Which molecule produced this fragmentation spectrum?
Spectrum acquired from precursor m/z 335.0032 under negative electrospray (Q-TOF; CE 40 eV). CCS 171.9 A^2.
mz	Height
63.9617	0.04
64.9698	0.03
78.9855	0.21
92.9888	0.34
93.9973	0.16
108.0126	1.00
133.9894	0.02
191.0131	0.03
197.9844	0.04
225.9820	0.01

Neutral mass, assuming [M-H]-: 335.0032 + 1.0073 = 336.0105 Da.
116 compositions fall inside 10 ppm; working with C12H14Cl2N2O3S (+0.8 ppm; RDBE 6).
Fragment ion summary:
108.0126 C2H6NO2S-, loss of C10H7Cl2NO
93.9973 CH4NO2S-, loss of C11H9Cl2NO
92.9888 CH3NO2S-, loss of C11H10Cl2NO
78.9855 CH3O2S-, loss of C11H10Cl2N2O
63.9617 O2S-, loss of C12H13Cl2N2O
Structural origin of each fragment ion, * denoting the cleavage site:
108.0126 *CS(=O)(=O)NC
93.9973 *S(=O)(=O)NC
92.9888 *S(=O)(=O)NC
78.9855 *CS(*)(=O)=O
Compound: CNS(=O)(=O)CC(=O)N1CCc2cc(Cl)cc(Cl)c2C1; Formula: C12H14Cl2N2O3S
